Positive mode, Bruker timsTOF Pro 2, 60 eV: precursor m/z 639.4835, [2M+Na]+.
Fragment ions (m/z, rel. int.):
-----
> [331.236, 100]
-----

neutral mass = 308.2464
formula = C18H32N2O2
precursor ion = C36H64N4NaO4+
